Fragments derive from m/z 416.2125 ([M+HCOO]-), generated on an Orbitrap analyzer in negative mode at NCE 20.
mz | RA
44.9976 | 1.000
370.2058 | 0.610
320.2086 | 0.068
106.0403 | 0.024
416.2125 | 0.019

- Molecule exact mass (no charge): 371.2133
- Formulas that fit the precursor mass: C21H35Cl2N (-1.0 ppm), C16H32ClF2N3O2 (-2.2 ppm), C17H27F2N5O2 (+2.7 ppm), C22H30ClN3 (+4.0 ppm); 20 CHNOPSFCl formulas within 5 ppm
- Which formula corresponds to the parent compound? C17H27F2N5O2
- What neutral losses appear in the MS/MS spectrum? CH2O2 (formic acid from the adduct) to 370.2058
- Double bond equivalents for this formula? 6
- Structure, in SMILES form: O=C(NCc1nccn1C(F)F)NCC1(N2CCOCC2)CCCCC1
